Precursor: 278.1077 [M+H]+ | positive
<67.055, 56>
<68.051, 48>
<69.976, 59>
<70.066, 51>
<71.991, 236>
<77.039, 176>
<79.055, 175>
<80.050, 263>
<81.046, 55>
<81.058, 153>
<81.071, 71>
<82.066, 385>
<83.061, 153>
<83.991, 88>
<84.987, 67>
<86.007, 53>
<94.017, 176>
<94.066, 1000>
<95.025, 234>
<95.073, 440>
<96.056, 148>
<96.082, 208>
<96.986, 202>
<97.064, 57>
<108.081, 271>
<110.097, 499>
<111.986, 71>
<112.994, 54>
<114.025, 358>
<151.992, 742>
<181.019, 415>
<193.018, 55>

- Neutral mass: 277.0997
- Possible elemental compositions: C7H18F2N3O4P (+0.4 ppm), C6H14F3N5O4 (+2.3 ppm), C12H15N5OS (+2.5 ppm), C10H17FN3O3P (+4.6 ppm), C14H16ClN3O (+8.1 ppm); 25 CHNOPSFCl formulas within 10 ppm
- MolecularFormula: C12H15N5OS
- Which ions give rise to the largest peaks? 181.019 C6H5N4OS+; 151.992 C5H2N3OS+; 110.097 C7H12N+; 108.081 C7H10N+; 95.073 C6H9N+; 94.066 C6H8N+; 82.066 C5H8N+; 80.050 C5H6N+
- Structure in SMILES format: C12CN(c3nnc(-c4ccon4)s3)CC1CCN2C
- Instrument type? Bruker timsTOF Pro 2
- CE: 60 eV
- Collision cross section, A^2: 161.3
